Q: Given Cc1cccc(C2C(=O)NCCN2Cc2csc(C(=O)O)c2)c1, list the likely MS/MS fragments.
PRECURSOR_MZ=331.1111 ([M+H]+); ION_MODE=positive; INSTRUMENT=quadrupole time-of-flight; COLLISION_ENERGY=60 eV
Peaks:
Minor at m/z 68.980 / 91.055 [C7H7+] / 105.071 [C8H9+] / 113.006 [C5H5OS+] / 161.108 [C10H13N2+] / 184.034.
Moderate at m/z 94.995 [C5H3S+] / 122.990 [C6H3OS+].
Major at m/z 97.011 [C5H5S+] / 141.001 [C6H5O2S+].
Ion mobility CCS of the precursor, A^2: 181.2
